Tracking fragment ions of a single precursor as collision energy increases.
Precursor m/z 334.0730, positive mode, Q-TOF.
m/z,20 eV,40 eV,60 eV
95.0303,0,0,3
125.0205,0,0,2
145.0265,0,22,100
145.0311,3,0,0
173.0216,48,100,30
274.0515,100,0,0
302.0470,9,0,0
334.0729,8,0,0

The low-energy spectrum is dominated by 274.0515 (C12H11F3NOS+), the high-energy spectrum by 145.0265 (C7H4F3+).
ADDUCT: [M+H]+
FRAGMENTS: 274.0515 C12H11F3NOS+, 173.0216 C8H4F3O+, 145.0265 C7H4F3+
FORMULA: C14H14F3NO3S
SMILES: COC(=O)C1(NC(=O)c2ccc(C(F)(F)F)cc2)CCSC1
